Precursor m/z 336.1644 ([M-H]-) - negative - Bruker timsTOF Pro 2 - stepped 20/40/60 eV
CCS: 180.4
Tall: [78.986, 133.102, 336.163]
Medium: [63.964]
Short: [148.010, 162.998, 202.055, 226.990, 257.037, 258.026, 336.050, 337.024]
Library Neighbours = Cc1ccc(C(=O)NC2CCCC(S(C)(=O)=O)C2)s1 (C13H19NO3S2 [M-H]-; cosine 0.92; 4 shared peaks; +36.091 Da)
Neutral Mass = 337.1712
Candidate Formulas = C18H27NO3S (+1.5 ppm), C10H23F4N5O3 (-6.0 ppm), C8H22F3N7O4 (+9.3 ppm); 31 CHNOPSFCl formulas within 10 ppm
Formula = C18H27NO3S
Fragments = 202.055 C8H12NO3S-; 133.102 C10H13-; 78.986 CH3O2S-; 63.964 O2S-
Rdbe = 6
Groups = amide; sulfone; benzene ring
Smiles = CCCC(C(=O)NC1CCCC(S(C)(=O)=O)C1)c1ccccc1
Name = N-(3-methanesulfonylcyclohexyl)-2-phenylpentanamide
